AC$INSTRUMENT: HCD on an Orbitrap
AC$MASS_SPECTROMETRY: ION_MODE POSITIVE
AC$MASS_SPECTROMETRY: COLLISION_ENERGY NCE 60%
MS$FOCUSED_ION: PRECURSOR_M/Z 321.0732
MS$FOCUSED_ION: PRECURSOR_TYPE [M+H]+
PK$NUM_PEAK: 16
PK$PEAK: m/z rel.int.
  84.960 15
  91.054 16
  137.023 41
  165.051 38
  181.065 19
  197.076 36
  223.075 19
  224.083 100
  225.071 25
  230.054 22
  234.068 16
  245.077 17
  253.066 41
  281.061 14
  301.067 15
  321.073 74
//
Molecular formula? C17H11F3O3. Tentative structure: c12ccc(O)cc1oc(C(F)(F)F)c(-c1ccccc1C)c2=O.
